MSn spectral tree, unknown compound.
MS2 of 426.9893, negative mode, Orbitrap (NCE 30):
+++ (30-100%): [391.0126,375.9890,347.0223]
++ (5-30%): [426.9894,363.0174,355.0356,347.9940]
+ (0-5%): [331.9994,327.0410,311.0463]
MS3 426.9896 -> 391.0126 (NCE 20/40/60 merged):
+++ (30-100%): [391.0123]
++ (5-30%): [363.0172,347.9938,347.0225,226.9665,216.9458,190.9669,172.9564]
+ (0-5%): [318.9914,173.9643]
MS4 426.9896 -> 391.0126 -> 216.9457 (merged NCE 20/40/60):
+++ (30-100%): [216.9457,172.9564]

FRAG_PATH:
C19H14Cl3O5- -(ClH)-> C19H13Cl2O5- -(C11H10O2)-> C8H3Cl2O3-
Adduct: [M-H]-
Formula: C19H15Cl3O5
Smiles: CC=C(C)c1c(Cl)c(O)c(C)c2c1Oc1c(Cl)c(O)c(Cl)c(C)c1C(=O)O2
Name: Ustin
Main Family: Trichocomaceae
